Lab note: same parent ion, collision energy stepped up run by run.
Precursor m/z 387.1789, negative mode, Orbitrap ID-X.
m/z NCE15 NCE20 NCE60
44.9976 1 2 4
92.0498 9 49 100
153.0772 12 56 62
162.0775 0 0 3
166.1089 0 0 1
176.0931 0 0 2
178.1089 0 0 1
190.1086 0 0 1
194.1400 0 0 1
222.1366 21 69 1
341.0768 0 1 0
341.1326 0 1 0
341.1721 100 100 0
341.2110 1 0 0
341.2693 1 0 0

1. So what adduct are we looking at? [M+HCOO]-
2. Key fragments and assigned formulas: 341.1721 C17H21N6O2-; 222.1366 C10H16N5O-
3. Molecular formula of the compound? C17H22N6O2
4. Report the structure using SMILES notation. CN(C)c1nc(N2CCOCC2)ncc1NC(=O)Nc1ccccc1
